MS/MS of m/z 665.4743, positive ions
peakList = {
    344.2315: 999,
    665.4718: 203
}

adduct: [2M+Na]+
formula: C18H31N3O2
fragments: 344.2315 C18H31N3NaO2+
instrument: Bruker timsTOF Pro 2
collision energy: 20 eV
ccs: 274.9
